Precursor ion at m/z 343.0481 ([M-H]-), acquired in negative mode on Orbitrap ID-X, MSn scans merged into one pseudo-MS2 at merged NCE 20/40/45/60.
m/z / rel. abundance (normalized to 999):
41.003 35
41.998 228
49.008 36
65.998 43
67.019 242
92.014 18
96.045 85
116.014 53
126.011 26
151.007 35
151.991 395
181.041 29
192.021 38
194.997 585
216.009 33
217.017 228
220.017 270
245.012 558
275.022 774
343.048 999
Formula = C17H13ClN2O4
Smiles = O=C(Nc1ccc(Cl)cc1C(=O)NCc1ccco1)c1ccco1
Name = N-(4-chloro-2-{[(2-furylmethyl)amino]carbonyl}phenyl)-2-furamide
